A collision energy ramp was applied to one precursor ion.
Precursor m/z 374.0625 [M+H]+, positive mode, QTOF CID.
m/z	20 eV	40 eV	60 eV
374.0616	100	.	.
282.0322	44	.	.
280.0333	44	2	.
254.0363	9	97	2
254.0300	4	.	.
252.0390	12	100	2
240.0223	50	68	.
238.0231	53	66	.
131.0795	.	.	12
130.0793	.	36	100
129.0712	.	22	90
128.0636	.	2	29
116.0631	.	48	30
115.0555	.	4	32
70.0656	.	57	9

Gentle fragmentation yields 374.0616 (C16H17BrN5O+) as the main ion, while stronger fragmentation makes 130.0793 (C10H10+) the main ion.
fragments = 280.0333 C13H15BrNO+; 252.0390 C12H15BrN+; 238.0231 C11H13BrN+; 130.0793 C10H10+; 129.0712 C10H9+; 128.0636 C10H8+; 116.0631 C9H8+; 115.0555 C9H7+
formula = C16H16BrN5O
smiles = N#Cc1ncn(CC(=O)N2CCC(c3ccccc3Br)CC2)n1
